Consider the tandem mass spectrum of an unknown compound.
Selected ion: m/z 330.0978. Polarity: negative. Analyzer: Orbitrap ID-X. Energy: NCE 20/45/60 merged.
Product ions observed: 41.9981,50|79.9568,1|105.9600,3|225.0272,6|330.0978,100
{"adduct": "[M-H]-", "formula": "C15H19F2NO3S", "smiles": "N(C(=O)C1CCC(F)(F)CC1)S(=O)(=O)C(C)c1ccccc1"}
